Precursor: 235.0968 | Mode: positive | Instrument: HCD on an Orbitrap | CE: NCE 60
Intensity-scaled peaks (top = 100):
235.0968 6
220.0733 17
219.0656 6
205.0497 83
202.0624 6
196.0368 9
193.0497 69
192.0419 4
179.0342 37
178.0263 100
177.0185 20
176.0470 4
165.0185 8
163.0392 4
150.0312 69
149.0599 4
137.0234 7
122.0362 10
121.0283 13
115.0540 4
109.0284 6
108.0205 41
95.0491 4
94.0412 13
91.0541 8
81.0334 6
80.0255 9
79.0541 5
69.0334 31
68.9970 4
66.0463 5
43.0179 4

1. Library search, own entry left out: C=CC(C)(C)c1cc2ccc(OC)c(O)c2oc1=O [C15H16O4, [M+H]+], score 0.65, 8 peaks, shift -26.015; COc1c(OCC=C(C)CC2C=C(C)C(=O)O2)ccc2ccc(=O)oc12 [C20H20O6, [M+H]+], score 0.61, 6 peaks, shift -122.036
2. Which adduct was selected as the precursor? [M+H]+
3. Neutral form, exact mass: 234.0892
4. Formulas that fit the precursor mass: C13H14O4 (+1.3 ppm), C10H15FO5 (-3.5 ppm), C14H10N4 (-4.4 ppm), C8H15ClN4O2 (+5.0 ppm); 6 CHNOPSFCl formulas within 5 ppm
5. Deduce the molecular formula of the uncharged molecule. C13H14O4
6. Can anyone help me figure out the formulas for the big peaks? 205.0497 C11H9O4+; 193.0497 C10H9O4+; 179.0342 C9H7O4+; 178.0263 C9H6O4+; 177.0185 C9H5O4+; 150.0312 C8H6O3+; 108.0205 C6H4O2+; 69.0334 C4H5O+
7. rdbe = 7
8. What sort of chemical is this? 1-benzopyrans
9. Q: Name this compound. Antibiotic LL-D253gamma
10. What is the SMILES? COc1cc2c(c3c1C(=O)CC(C)O3)CCO2
